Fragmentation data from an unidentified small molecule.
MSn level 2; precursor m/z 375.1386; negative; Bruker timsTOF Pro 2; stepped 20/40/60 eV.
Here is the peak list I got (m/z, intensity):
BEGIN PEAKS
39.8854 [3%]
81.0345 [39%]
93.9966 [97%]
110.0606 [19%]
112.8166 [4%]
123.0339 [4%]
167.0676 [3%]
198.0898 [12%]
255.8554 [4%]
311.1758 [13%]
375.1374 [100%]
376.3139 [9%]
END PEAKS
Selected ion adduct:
[M-H]-
Monoisotopic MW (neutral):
376.1457
State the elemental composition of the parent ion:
C19H23N2O4S-
Main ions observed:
123.0339 C6H5NO2-, 110.0606 C6H8NO-, 93.9966 CH4NO2S-, 81.0345 C5H5O-
Any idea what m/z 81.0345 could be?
C5H5O-
Loss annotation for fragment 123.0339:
C13H18NO2S
Molecular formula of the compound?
C19H24N2O4S
Calculate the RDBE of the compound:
9
Q: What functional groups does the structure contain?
amide, sulfonamide, benzene ring, furan
Compound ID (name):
2-methyl-5-(methylsulfamoyl)-N-[6-(propan-2-yl)-2,3-dihydro-1H-inden-1-yl]furan-3-carboxamide
Putative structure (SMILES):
CNS(=O)(=O)c1cc(C(=O)NC2CCc3ccc(C(C)C)cc32)c(C)o1
